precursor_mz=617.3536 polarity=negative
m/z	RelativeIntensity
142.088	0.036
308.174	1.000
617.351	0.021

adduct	[2M-H]-
formula	C14H23N5O3
fragments	308.174 C14H22N5O3-; 142.088 C7H12NO2-
smiles	CCc1nncn1CCNC(=O)N1CCC(C)(C(=O)O)CC1
instrument	Bruker timsTOF Pro 2
collision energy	20 eV
ccs	236.0
